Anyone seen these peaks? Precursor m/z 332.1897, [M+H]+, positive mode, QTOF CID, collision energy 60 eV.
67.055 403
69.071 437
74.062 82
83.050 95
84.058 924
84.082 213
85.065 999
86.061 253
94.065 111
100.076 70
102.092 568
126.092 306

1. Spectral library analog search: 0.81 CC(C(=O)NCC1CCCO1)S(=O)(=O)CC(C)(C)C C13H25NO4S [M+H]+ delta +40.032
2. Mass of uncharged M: 331.1817
3. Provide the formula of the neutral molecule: C16H29NO4S
4. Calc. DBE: 3
5. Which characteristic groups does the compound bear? amide; sulfone
6. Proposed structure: CC(C(=O)NCC1CCCO1)S(=O)(=O)C1CCC(C)(C)CC1
